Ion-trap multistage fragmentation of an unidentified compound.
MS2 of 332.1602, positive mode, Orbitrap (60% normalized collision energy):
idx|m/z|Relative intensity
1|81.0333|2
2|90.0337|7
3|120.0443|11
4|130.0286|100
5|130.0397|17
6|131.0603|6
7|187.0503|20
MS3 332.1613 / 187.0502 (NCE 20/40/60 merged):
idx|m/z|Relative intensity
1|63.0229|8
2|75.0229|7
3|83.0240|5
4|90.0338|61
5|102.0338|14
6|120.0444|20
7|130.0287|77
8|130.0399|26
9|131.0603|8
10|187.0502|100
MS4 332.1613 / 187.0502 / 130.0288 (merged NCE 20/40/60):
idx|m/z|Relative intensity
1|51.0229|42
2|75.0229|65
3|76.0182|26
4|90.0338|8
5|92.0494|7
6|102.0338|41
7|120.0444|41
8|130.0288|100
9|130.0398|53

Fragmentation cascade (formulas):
C17H22N3O4+, minus C7H15NO2 gives C10H7N2O2+, minus C2H3NO gives C8H4NO+
Q: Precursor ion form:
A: [M+H]+
Q: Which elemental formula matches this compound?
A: C17H21N3O4
Q: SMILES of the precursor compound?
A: COCC1(O)CCN(C(=O)c2ccccc2-c2nc(C)no2)CC1
